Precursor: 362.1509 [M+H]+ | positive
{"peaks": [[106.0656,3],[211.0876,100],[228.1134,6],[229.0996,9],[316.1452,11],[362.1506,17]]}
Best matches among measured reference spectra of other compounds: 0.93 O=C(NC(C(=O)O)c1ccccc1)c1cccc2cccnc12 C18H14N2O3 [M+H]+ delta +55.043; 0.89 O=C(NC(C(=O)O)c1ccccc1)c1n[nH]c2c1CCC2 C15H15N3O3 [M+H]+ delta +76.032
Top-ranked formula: C21H19N3O3
Fragment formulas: 316.1452 C20H18N3O+, 228.1134 C13H14N3O+, 211.0876 C13H11N2O+
Which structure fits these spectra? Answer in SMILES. O=C(NC(C(=O)O)c1ccccc1)c1nn(-c2ccccc2)c2c1CCC2
Which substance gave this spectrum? 2-phenyl-2-({1-phenyl-1H,4H,5H,6H-cyclopenta[c]pyrazol-3-yl}formamido)acetic acid
Instrument: Bruker timsTOF Pro 2
Energy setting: 20 eV
CCS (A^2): 191.4
